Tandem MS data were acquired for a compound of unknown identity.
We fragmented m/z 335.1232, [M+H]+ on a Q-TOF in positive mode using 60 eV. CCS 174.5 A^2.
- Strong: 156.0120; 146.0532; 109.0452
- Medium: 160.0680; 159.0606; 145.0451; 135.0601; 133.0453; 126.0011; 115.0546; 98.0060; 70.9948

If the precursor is [M+H]+, then M = 335.1232 - 1.0073 = 334.1159 Da.
We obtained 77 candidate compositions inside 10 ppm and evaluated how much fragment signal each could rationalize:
C14H20F2N2O3S -1.0 ppm, 93%
C15H13F3N6 +1.6 ppm, 90%
C12H14F4N6O -1.8 ppm, 90%
C17H19FN2O2S +2.4 ppm, 100%
C14H17F3N2O4 +5.6 ppm, 75%
Top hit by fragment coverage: C17H19FN2O2S [+2.4 ppm, RDBE 9]
Identify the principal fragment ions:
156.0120 C6H6NO2S+, loss of C11H14FN
146.0532 C10H7F+, loss of C7H13N2O2S
133.0453 C9H6F+, loss of C8H14N2O2S
109.0452 C7H6F+, loss of C10H14N2O2S; fluorobenzyl
98.0060 C4H4NS+, loss of C13H16FNO2
Fragment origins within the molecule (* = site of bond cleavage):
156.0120 *C(=O)c1csc(COC)n1
133.0453 *CCC(*)c1ccc(F)cc1
109.0452 *C(*)c1ccc(F)cc1
98.0060 *Cc1nc(*)cs1
Final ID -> COCc1nc(C(=O)N2CCCCC2c2ccc(F)cc2)cs1 | C17H19FN2O2S
